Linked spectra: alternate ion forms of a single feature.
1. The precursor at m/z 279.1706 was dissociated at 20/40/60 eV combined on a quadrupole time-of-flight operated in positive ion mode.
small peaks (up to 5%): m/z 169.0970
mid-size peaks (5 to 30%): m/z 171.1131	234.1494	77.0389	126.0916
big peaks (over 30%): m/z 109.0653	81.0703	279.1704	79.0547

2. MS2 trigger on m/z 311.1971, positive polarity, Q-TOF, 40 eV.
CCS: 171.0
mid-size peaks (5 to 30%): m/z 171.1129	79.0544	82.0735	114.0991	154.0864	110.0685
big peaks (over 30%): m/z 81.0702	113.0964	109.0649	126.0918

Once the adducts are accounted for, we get 310.1895 from 279.1706 as [M+H-CH3OH]+, 310.1898 from 311.1971 as [M+H]+.
{"formula": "C16H26N2O4", "fragments": "from the [M+H-CH3OH]+ precursor, 234.1494 C14H20NO2+; 171.1131 C8H15N2O2+; 109.0653 C7H9O+; 81.0703 C6H9+; 79.0547 C6H7+", "smiles": "COC1(C(=O)N2CC3COCCC3(C(N)=O)C2)CCCCC1"}
